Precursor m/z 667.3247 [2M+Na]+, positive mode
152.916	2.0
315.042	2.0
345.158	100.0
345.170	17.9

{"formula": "C17H23FN2O3", "precursor_ion": "C34H46F2N4NaO6+", "instrument": "Bruker timsTOF Pro 2", "collision_energy": "20 eV", "ccs": "248.7"}
